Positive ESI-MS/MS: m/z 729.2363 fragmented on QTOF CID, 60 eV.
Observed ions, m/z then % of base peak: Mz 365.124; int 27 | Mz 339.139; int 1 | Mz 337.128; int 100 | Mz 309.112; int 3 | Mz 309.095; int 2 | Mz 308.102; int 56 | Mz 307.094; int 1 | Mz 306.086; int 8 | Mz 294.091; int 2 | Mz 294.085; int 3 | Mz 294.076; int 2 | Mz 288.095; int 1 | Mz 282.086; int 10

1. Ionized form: [2M+H]+
2. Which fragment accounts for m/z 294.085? C14H11F3N3O+
3. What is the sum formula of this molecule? C17H15F3N4O2
4. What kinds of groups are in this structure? amide, lactam, benzene ring, pyridine, piperazine, trifluoromethyl
5. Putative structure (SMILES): O=C1CN(c2ccc(NC(=O)c3ccccc3C(F)(F)F)cn2)CCN1
